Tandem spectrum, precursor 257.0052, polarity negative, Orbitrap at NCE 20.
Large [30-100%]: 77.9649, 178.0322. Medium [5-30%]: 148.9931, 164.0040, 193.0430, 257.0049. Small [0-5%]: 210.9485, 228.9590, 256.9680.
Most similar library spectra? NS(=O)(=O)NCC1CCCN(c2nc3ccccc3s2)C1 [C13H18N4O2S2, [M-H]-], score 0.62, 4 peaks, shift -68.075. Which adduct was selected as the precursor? [M-H]-. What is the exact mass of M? 258.0133. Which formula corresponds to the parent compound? C9H10N2O3S2. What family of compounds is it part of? Organoheterocyclic compounds > Benzothiazoles. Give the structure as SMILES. CCOc1ccc2nc(S(N)(=O)=O)sc2c1. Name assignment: ethoxzolamide.
